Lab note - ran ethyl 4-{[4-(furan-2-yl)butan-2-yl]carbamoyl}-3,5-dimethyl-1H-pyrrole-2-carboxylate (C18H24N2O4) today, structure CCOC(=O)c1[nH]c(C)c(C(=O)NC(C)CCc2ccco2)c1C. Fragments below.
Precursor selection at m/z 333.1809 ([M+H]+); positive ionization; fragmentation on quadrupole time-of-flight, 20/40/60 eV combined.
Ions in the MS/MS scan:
79.018:6  81.033:9  92.049:3  120.045:4  122.060:7
140.107:8  148.040:100  165.066:4  168.102:3  194.082:61
287.139:9  333.181:9
CCS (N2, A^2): 181.4
